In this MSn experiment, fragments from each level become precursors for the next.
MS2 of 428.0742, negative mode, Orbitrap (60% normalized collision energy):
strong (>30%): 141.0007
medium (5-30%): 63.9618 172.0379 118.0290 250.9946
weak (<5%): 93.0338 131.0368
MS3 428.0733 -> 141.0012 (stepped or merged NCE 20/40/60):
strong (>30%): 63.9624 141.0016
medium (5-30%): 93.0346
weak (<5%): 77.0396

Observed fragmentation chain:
C20H18N3O4S2- -(C14H13N3O2S)-> C6H5O2S-
ADDUCT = [M-H]-
FORMULA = C20H19N3O4S2
NAME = 2-{[6-(BENZENESULFONYL)PYRIDAZIN-3-YL]SULFANYL}-N-(4-ETHOXYPHENYL)ACETAMIDE
SMILES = CCOc1ccc(NC(=O)CSc2ccc(S(=O)(=O)c3ccccc3)nn2)cc1
